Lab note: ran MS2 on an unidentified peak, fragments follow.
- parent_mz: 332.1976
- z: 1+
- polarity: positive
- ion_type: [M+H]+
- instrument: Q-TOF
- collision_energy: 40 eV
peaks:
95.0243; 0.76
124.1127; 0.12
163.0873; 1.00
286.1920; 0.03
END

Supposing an [M+H]+ ion, M works out to 332.1976 - 1.0073 = 331.1903 Da.
Elemental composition C18H25N3O3 (+2.2 ppm, RDBE 8), picked from 24 formulas within 10 ppm.
Subformula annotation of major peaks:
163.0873 C9H11N2O+, loss of C9H15NO2
124.1127 C8H14N+, loss of C10H12N2O3
95.0243 C4H3N2O+, loss of C14H23NO2
Taken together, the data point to 1-(1-cyclopentyl-1H-pyrazole-3-carbonyl)-octahydro-1H-indole-2-carboxylic acid (C18H25N3O3; O=C(O)C1CC2CCCCC2N1C(=O)c1ccn(C2CCCC2)n1).
